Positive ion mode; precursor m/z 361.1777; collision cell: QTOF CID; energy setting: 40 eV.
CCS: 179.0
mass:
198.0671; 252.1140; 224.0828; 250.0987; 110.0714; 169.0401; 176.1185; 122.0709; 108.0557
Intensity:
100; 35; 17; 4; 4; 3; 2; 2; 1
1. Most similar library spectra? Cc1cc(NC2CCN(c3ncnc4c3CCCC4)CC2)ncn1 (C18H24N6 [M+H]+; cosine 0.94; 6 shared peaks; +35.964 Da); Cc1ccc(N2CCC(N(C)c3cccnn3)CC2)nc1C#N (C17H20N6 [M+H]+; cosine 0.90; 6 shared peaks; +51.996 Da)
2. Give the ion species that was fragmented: [M+H]+
3. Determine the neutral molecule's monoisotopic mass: 360.1699
4. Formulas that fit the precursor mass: C18H29ClO5 (+0.2 ppm), C20H20N6O (+1.6 ppm), C10H26F2N8S2 (+4.0 ppm); 66 CHNOPSFCl formulas within 10 ppm
5. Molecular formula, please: C20H20N6O
6. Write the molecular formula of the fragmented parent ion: C20H21N6O+
7. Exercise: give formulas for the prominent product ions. 252.1140 C15H14N3O+, 250.0987 C15H12N3O+, 224.0828 C13H10N3O+, 198.0671 C11H8N3O+, 110.0714 C5H8N3+
8. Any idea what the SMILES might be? c1nc(N2CCC(N(C)c3cccnn3)CC2)c2oc3ccccc3c2n1
